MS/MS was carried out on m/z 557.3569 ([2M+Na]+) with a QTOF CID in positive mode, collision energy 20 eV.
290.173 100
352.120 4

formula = C15H25NO3
fragments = 290.173 C15H25NNaO3+
